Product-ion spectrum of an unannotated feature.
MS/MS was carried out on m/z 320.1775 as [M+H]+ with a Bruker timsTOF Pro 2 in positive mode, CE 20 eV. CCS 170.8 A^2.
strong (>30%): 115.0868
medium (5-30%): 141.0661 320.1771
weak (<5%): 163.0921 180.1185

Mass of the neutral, [M+H]+ basis: 320.1775 - 1.0073 = 319.1702 Da
Taking C17H22FN3O2 from the 21 candidates at 10 ppm (+1.9 ppm error, RDBE 8).
Proposed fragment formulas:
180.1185 C11H15FN+, loss of C6H8N2O2
141.0661 C6H9N2O2+, loss of C11H14FN
115.0868 C5H11N2O+, loss of C12H12FNO
Fragmentation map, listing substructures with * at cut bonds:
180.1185 *NCC1(c2ccc(F)cc2)CCC1
141.0661 *C(=O)N1CC(NC(C)=O)C1
115.0868 *N1CC(NC(C)=O)C1
Note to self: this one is CC(=O)NC1CN(C(=O)NCC2(c3ccc(F)cc3)CCC2)C1, C17H22FN3O2.
